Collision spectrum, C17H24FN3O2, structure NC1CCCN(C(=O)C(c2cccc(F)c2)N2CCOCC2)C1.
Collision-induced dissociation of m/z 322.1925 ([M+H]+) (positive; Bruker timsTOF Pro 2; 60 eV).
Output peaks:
+++ (above 30% of base peak): 103.0548 109.0453 [C7H6F+] 123.0612 135.0490 [C8H6FN+] 194.0987 [C11H13FNO+] | ++ (5-30%): 77.0392 133.0457 [C9H6F+] 150.0723 [C9H9FN+]
CCS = 174.5
